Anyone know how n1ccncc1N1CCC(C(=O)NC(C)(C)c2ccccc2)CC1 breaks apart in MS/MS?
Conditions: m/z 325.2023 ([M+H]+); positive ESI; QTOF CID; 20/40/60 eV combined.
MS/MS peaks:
{"ions": [[81.045, 35, "C4H5N2+"], [82.066, 53, "C5H8N+"], [91.055, 269], [108.056, 79, "C5H6N3+"], [119.086, 330, "C9H11+"], [134.073, 23, "C7H8N3+"], [162.103, 112, "C9H12N3+"], [190.099, 129, "C10H12N3O+"], [207.125, 187, "C10H15N4O+"], [325.203, 999, "C19H25N4O+"]]}
CCS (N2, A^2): 171.8
